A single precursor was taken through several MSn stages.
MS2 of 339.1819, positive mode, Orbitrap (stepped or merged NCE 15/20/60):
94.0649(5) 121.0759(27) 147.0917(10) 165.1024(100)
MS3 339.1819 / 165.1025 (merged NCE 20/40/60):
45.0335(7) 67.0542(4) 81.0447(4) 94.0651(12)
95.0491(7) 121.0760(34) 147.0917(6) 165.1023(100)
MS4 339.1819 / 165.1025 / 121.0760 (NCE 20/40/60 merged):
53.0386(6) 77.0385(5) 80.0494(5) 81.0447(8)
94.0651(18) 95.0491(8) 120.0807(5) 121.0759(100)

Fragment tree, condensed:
C19H23N4O2+, minus C10H10N2O gives C9H13N2O+, minus C2H4O gives C7H9N2+
1. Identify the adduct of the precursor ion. [M+H]+
2. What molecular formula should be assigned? C19H22N4O2
3. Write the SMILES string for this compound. Cc1ccc2[nH]c(C(=O)NC3CCCc4c3cnn4CCO)cc2c1
